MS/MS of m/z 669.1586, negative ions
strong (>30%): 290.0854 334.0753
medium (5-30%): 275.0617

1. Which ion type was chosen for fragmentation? [2M-H]-
2. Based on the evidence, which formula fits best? C16H17NO5S
3. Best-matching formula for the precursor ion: C32H33N2O10S2-
4. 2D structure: COc1ccc(CC(=O)O)cc1S(=O)(=O)Nc1cccc(C)c1
5. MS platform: Bruker timsTOF Pro 2
6. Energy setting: 20 eV
7. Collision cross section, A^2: 238.6
